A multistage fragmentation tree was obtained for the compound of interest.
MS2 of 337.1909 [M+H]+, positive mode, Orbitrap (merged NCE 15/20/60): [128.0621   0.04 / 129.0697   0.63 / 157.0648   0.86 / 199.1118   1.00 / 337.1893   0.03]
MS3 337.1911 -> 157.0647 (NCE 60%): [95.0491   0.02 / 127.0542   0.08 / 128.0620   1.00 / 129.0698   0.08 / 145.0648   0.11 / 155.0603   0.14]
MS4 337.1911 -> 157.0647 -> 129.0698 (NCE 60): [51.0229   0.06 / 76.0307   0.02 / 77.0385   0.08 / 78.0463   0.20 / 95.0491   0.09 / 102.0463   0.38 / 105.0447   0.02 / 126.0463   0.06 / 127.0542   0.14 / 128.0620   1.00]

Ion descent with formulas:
C21H25N2O2+ -(C10H16N2O)-> C11H9O+ -(CO)-> C10H9+
Formula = C21H24N2O2
Smiles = n1ccccc1OCCNCc1c(OC(C)C)ccc2ccccc12
